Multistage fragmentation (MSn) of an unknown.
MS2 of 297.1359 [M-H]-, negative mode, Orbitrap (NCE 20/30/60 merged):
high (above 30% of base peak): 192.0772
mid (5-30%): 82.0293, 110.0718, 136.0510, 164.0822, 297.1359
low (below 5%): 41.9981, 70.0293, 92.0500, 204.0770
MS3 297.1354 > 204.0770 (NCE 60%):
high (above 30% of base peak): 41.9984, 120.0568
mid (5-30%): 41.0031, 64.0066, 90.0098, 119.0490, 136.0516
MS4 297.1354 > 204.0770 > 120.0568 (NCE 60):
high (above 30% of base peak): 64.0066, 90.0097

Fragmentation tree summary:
C16H17N4O2- -(C6H7N)-> C10H10N3O2- -(C4H4O2)-> C6H6N3-
Suggest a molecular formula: C16H18N4O2. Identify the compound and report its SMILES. Cc1n[nH]c(C)c1NC(=O)C1CC(=O)N(c2ccccc2)C1.
